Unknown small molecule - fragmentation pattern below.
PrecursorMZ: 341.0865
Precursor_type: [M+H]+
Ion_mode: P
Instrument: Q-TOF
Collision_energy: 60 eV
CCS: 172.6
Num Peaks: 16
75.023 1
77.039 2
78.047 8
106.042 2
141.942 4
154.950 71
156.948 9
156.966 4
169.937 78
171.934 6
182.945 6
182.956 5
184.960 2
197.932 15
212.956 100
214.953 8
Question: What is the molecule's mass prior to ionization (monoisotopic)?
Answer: 340.0786
Question: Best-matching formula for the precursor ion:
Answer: C15H22BrN2O2+
Question: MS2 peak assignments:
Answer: 212.956 C8H6BrO2+, 169.937 C6H3BrO+, 154.950 C6H4Br+
Question: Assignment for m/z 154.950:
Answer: C6H4Br+
Question: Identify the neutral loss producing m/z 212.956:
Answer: C7H16N2
Question: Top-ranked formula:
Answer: C15H21BrN2O2
Question: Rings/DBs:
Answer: 6
Question: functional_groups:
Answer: amide, methoxy, primary amine, benzene ring, piperidine, aryl bromide
Question: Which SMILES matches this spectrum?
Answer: C1(C(C)N)CCCN(C(=O)c2ccc(Br)cc2OC)C1
